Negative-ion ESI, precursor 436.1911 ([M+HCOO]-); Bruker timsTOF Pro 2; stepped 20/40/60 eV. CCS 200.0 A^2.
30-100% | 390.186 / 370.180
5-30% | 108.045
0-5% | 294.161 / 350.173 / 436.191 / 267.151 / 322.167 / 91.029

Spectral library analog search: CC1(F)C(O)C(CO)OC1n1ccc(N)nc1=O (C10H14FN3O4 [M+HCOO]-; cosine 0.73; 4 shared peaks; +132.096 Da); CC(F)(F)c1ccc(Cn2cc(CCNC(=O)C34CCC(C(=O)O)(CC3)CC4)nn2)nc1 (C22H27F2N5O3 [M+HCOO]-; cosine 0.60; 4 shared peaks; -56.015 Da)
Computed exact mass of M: 391.1932
Determine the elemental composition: C18H23F2N7O
Q: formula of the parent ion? C19H24F2N7O3-
Q: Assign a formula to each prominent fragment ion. 390.186 C18H22F2N7O-, 370.180 C18H21FN7O-, 108.045 C6H6NO-
Losses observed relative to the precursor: CH2O2 (formic acid from the adduct) to 390.186
Report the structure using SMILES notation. C1C2CCCC2(CNC(=O)C2(C)CC(F)(F)C2)CN1c1ccc2nnnn2n1
